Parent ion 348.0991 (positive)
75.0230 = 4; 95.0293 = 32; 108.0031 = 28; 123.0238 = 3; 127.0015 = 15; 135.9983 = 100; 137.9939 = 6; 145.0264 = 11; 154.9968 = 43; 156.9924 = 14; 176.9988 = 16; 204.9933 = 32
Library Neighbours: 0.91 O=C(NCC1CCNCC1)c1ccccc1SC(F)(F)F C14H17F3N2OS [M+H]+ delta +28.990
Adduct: [M+H]+
Candidate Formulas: C14H16F3N3O2S (+0.8 ppm), C13H21ClF3NO2S (-4.4 ppm), C13H14N7O3P (+6.5 ppm), C10H19ClFN3O7 (+6.5 ppm); 89 CHNOPSFCl formulas within 10 ppm
Formula: C14H16F3N3O2S
Precursor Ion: C14H17F3N3O2S+
Fragments: 204.9933 C8H4F3OS+; 176.9988 C7H4F3S+; 75.0230 C6H3+
Rdbe: 7
Smiles: NC(=O)N1CCCN(C(=O)c2ccccc2SC(F)(F)F)CC1
Instrument: Bruker timsTOF Pro 2
Collision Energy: 60 eV
Ccs: 163.8
